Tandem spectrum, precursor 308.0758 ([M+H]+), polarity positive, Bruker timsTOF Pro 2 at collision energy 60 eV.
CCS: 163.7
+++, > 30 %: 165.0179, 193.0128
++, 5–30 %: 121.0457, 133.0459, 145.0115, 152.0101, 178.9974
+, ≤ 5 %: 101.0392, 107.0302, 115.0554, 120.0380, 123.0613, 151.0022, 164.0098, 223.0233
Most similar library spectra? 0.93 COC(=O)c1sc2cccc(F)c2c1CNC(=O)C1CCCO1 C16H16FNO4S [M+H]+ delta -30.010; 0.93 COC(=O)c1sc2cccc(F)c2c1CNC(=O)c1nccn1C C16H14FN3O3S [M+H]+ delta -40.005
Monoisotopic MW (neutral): 307.0678
Candidate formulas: C15H14FNO3S (+2.2 ppm), C11H13F3N3O2P (-4.0 ppm), C9H15Cl2N7O (-9.7 ppm); 58 CHNOPSFCl formulas within 10 ppm
Elemental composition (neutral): C15H14FNO3S
Determine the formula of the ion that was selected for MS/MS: C15H15FNO3S+
double_bond_equivalents: 9
Write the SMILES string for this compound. Fc1cccc2sc(C(=O)OC)c(CNC(=O)C3CC3)c12
